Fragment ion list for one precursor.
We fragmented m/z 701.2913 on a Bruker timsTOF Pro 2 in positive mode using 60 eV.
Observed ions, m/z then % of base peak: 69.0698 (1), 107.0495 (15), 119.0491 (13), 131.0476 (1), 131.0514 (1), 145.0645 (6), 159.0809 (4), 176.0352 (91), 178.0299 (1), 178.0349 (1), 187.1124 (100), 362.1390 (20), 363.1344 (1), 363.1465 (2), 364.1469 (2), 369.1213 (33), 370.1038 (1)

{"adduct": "[2M+Na]+", "formula": "C17H25NO4S", "smiles": "CC(CS(=O)(=O)NC1CC2(CCCC2)Oc2ccccc21)OC"}
